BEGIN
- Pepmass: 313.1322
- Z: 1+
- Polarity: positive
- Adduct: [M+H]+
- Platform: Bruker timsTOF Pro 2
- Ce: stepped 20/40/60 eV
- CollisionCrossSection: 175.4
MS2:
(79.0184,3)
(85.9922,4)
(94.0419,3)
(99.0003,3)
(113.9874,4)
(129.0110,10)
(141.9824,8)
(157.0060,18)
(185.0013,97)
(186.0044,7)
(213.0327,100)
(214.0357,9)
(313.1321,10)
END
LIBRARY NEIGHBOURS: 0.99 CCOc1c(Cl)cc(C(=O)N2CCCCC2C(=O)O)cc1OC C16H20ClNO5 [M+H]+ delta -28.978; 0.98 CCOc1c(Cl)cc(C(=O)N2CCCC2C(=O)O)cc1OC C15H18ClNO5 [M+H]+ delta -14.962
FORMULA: C15H21ClN2O3
PRECURSOR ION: C15H22ClN2O3+
SMILES: CCOc1c(Cl)cc(C(=O)N2CCNCC2C)cc1OC
